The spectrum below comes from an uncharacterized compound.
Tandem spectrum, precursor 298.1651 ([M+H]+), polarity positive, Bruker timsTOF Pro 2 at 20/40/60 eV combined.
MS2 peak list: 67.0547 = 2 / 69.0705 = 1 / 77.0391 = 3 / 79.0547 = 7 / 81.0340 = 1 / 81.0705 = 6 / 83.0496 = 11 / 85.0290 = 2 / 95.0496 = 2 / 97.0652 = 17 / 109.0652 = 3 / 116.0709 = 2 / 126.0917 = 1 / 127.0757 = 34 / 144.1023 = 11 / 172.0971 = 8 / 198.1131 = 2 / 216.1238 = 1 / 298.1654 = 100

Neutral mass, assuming [M+H]+: 298.1651 - 1.0073 = 297.1578 Da.
At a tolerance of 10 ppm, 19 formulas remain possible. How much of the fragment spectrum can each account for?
C15H23NO5 +0.7 ppm, 94%
C9H24N5O4P +4.1 ppm, 80%
C13H20FN5O2 -7.7 ppm, 84%
C14H24N3O2P -9.4 ppm, 84%
C11H19N7O3 +9.7 ppm, 92%
Coverage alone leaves C15H23NO5 and C11H19N7O3 tied. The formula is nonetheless C15H23NO5 (+0.7 ppm, RDBE 5).
Fragment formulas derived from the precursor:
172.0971 C8H14NO3+, loss of C7H10O2
144.1023 C7H14NO2+, loss of C8H10O3
127.0757 C7H11O2+, loss of C8H13NO3
97.0652 C6H9O+, loss of C9H15NO4
83.0496 C5H7O+, loss of C10H17NO4
Assign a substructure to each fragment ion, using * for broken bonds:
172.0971 *C(=O)N1CCOCC12CCOC2
144.1023 *N1CCOCC12CCOC2
127.0757 *C1OCC2COCCC21
97.0652 *CC1COCCC1*
The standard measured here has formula C15H23NO5 and structure O=C(C1OCC2COCCC21)N1CCOCC12CCOC2.
